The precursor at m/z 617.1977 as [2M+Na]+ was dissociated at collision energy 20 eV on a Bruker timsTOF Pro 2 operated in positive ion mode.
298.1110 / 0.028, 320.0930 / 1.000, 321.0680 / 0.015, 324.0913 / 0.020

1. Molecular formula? C14H19NO4S
